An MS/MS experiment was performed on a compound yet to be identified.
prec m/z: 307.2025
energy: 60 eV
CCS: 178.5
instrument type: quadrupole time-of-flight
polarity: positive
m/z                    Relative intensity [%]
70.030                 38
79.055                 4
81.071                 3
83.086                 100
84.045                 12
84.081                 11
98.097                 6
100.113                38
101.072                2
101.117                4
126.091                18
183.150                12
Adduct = [M+H]+
Formula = C17H26N2O3
Smiles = N1(C(=O)NCC(C)Oc2cccc(OC)c2)C(C)CCC1C
